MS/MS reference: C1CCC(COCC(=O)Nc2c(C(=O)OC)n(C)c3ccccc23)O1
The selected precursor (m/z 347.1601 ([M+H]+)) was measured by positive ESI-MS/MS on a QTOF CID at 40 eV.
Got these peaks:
85.066 5
142.054 2
157.077 7
169.077 3
185.072 100
213.067 21
